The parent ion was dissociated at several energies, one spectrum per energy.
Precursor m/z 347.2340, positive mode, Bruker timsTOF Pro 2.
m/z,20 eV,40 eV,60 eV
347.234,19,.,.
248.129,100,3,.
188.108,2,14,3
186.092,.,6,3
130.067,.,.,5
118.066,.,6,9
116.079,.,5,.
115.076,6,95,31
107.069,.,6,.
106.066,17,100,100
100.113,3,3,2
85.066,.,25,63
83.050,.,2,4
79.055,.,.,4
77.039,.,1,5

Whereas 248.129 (C14H18NO3+) is the most intense fragment under gentle conditions, 106.066 (C7H8N+) prevails under harsh ones.
Adduct	[M+H]+
Fragments	248.129 C14H18NO3+; 188.108 C12H14NO+; 115.076 C6H11O2+; 106.066 C7H8N+; 85.066 C5H9O+
Formula	C20H30N2O3
Smiles	COC1(C(=O)Nc2ccc(CN3CCCC(C)C3)cc2)CCOCC1
